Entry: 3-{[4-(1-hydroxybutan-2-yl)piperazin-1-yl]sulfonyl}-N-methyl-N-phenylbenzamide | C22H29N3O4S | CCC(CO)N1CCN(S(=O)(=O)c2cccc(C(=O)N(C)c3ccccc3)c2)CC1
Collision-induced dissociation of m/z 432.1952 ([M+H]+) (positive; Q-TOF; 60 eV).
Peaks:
72.0807	4	C4H10N+
83.0605	24	C4H7N2+
84.0681	10	C4H8N2+
84.0811	4	C5H10N+
85.0761	15	C4H9N2+
97.0762	3	C5H9N2+
98.0966	17	C6H12N+
99.0919	3	C5H11N2+
105.0338	5	C7H5O+
125.1073	3	C7H13N2+
127.1233	100	C7H15N2+
129.1023	3	C6H13N2O+
184.0764	5
Ion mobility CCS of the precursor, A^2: 201.3
